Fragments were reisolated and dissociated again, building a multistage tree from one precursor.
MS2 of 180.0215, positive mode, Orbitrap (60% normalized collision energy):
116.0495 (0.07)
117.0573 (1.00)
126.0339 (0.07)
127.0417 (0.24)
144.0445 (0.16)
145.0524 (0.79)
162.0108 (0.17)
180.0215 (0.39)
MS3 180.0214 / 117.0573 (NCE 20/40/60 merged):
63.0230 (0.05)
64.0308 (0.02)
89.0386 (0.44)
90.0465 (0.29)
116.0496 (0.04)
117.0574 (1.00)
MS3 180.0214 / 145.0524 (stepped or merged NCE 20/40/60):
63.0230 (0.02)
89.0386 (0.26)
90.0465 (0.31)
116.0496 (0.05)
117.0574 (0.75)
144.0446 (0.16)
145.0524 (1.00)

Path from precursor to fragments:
C9H7ClNO+, minus CClO gives C8H7N+
C9H7ClNO+, minus Cl gives C9H7NO+
1. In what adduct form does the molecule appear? [M+H]+
2. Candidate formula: C9H6ClNO
3. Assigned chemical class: Haloquinolines
4. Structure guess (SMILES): Oc1ccc(Cl)c2cccnc12
5. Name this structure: 5-CHLORO-8-HYDROXYQUINOLINE
